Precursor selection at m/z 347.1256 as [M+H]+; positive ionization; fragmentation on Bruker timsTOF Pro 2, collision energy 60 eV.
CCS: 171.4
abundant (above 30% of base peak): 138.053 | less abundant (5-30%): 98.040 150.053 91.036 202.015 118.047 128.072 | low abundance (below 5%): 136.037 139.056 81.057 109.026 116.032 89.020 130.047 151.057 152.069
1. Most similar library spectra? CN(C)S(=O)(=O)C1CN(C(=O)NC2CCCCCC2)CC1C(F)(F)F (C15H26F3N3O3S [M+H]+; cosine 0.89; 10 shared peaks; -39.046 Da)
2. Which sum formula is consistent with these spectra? C12H21F3N2O4S
3. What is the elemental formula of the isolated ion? C12H22F3N2O4S+
4. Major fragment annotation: 202.015 C5H7F3NO2S+; 150.053 C6H7F3N+; 138.053 C5H7F3N+; 118.047 C5H6F2N+; 91.036 C4H5F2+
5. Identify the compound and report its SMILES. O=S(=O)(C1CN(C(=O)COC(C)C)CC1C(F)(F)F)N(C)C
